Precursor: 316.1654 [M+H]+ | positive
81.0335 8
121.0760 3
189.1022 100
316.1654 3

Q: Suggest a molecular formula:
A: C17H21N3O3
Q: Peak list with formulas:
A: 189.1022 C11H13N2O+, 121.0760 C7H9N2+, 81.0335 C5H5O+
Q: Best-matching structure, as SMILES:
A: O=C(NC1CCOCC1)N(Cc1ccccn1)Cc1ccco1
Q: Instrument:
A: Orbitrap ID-X
Q: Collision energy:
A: 15% (normalized)
